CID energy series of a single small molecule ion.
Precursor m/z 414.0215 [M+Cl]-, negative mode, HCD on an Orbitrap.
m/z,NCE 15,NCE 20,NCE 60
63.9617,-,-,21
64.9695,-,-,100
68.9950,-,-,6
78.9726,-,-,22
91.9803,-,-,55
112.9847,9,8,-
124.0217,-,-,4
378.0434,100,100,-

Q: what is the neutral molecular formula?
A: C15H16F3NO3S2
Q: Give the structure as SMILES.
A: COC(CNS(=O)(=O)Cc1ccc(C(F)(F)F)cc1)c1ccsc1
